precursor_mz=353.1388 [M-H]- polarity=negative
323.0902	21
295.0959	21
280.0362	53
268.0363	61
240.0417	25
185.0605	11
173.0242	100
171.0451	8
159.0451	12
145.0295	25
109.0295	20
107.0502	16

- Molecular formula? C21H22O5
- Classification: Phenylpropanoids and polyketides / 2-arylbenzofuran flavonoids
- Biosynthetic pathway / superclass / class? Shikimates and Phenylpropanoids; Isoflavonoids; 2-arylbenzofurans
- What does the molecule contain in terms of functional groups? phenol, methoxy, benzene ring, furan, prenyl
- Which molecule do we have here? Gancaonin I
- Best-matching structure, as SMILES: COc1cc2oc(-c3ccc(O)cc3O)cc2c(OC)c1CC=C(C)C
- MS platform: Orbitrap ID-X
- CE: NCE 60%
